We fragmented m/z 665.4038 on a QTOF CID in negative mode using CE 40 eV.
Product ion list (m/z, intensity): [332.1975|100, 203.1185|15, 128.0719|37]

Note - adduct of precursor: [2M-H]-. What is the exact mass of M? 333.2052. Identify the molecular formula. C18H27N3O3. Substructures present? carboxylic acid, amide, pyrrolidine, pyrimidine. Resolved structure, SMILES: CCC(C)c1nc(C)c(CC(=O)N2CCC(C)(C(=O)O)C2)c(C)n1.
